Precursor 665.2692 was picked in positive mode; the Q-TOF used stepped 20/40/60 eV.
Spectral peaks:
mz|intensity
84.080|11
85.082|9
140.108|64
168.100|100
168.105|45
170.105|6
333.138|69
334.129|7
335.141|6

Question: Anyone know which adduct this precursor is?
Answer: [2M+H]+
Question: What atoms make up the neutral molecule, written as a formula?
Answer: C16H20N4O2S
Question: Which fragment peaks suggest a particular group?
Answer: 84.080 = tetrahydropyridinium (piperidine type)
Question: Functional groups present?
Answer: amide, piperidine, thiophene, pyrazole
Question: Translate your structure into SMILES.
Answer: CCC(=O)N1CCCCC1C(=O)Nc1cc(-c2cccs2)n[nH]1
